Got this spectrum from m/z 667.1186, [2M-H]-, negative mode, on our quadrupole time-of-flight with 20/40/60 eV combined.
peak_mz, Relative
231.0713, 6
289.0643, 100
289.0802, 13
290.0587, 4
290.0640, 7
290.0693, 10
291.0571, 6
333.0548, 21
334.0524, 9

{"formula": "C15H14N2O5S", "fragments": "333.0548 C15H13N2O5S-"}
